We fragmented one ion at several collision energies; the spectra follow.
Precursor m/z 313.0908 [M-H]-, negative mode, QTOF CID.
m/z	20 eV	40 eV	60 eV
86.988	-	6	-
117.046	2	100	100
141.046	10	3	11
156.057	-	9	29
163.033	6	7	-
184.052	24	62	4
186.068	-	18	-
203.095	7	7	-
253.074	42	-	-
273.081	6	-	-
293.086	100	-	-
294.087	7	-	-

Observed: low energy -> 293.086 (C13H11F2N4O2-) base peak; high energy -> 117.046 (C7H5N2-) base peak.
Q: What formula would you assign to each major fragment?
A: 293.086 C13H11F2N4O2-; 253.074 C13H9N4O2-; 186.068 C10H8N3O-; 184.052 C10H6N3O-; 156.057 C9H6N3-; 117.046 C7H5N2-
Q: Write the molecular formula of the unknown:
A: C13H13F3N4O2
Q: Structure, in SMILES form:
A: O=C(CC(F)(F)F)NCCNC(=O)c1[nH]nc2ccccc12
